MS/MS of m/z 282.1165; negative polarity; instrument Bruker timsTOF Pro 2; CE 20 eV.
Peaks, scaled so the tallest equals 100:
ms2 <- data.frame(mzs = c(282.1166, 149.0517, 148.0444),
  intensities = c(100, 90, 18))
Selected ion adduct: [M-H]-
Formulas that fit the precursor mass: C12H23F2NS2 (-0.8 ppm), C15H14FN5 (+1.6 ppm), C12H15F2N5O (-2.4 ppm), C7H21N7OS2 (-4.0 ppm), C11H23Cl2N3O (+6.9 ppm); 21 CHNOPSFCl formulas within 10 ppm
What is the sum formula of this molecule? C15H14FN5
Canonical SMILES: Fc1cccc2[nH]c(CN3CCc4cncnc4C3)nc12
